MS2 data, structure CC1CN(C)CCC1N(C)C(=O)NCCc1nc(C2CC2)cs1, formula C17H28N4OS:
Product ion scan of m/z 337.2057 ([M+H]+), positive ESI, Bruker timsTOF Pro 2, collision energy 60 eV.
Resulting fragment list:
S (30-100%) | 112.1121 [C7H14N+], 139.0452 [C7H9NS+], 152.0537 [C8H10NS+], 124.0218 [C6H6NS+], 69.0698 [C5H9+], 84.0807 [C5H10N+]
M (5-30%) | 97.0109 [C5H5S+], 82.0650 [C5H8N+], 110.0961 [C7H12N+], 195.0590 [C9H11N2OS+], 99.0264, 83.0730 [C5H9N+]
Collision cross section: 184.5
